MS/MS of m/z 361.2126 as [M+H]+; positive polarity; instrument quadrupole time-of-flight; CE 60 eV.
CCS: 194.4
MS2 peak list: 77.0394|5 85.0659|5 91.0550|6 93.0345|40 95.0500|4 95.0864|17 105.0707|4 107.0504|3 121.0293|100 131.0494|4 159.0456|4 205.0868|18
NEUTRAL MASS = 360.2049
PRECURSOR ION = C20H29N2O4+
FRAGMENTS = 205.0868 C12H13O3+; 121.0293 C7H5O2+; 105.0707 C8H9+; 95.0864 C7H11+; 93.0345 C6H5O+; 91.0550 C7H7+; 85.0659 C5H9O+; 77.0394 C6H5+
FORMULA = C20H28N2O4
SMILES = NC(=O)C1CCC(CNC(=O)c2cccc(OCC3CCCO3)c2)CC1
